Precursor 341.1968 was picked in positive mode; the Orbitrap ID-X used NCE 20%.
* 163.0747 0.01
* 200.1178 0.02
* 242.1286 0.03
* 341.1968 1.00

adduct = [M+H]+
neutral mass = 340.1899
formula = C19H24N4O2
groups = amide; pyridine; morpholine; pyrrolidine
smiles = Cc1cc(C)c2ccc(N3CCOC(C(=O)N4CCCC4)C3)nc2n1
